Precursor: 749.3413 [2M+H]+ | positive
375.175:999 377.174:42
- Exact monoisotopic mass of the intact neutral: 374.1664
- What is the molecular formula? C20H26N2O3S
- MS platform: Bruker timsTOF Pro 2
- Collision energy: 20 eV
- CCS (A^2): 263.9
